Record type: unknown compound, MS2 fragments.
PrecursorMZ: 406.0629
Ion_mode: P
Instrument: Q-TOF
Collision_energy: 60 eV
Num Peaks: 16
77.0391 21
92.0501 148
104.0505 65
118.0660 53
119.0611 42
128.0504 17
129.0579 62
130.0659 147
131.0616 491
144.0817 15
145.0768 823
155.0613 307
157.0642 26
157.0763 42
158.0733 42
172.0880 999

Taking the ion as [M+H]+, the neutral mass is 406.0629 - 1.0073 = 405.0556 Da.
Taking C18H16ClN3O4S from the 222 candidates at 10 ppm (+1.5 ppm error, RDBE 12).
Formulas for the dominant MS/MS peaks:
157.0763 C10H9N2+, loss of C8H8ClNO4S
145.0768 C9H9N2+, loss of C9H8ClNO4S
Annotation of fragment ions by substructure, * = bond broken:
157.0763 *c1cc(C)nn1-c1ccccc1
145.0768 *c1cc(*)n(-c2ccccc2)n1
Identified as COC(=O)c1ccc(S(=O)(=O)Nc2cc(C)nn2-c2ccccc2)cc1Cl (molecular formula C18H16ClN3O4S).
